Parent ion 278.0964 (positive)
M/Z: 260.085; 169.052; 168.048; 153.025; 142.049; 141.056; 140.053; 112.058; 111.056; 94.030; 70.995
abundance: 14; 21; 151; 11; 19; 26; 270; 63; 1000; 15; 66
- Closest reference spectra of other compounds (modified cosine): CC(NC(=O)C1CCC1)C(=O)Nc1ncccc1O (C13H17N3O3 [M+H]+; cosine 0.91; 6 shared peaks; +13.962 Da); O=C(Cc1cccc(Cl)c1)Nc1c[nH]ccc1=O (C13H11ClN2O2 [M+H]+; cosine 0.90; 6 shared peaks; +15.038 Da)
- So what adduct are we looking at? [M+H]+
- Exact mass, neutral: 277.0885
- Formula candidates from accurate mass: C8H18F2NO5P (+0.2 ppm), C13H15N3O2S (+2.3 ppm), C10H19ClF3NS (+4.5 ppm), C8H15F4N3OS (+7.0 ppm); 31 CHNOPSFCl formulas within 10 ppm
- Neutral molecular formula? C13H15N3O2S
- Deduced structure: C(C)(C)c1nc(CC(=O)Nc2cnccc2O)cs1
- MS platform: Bruker timsTOF Pro 2
- Which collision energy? 40 eV
- Collision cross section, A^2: 162.2
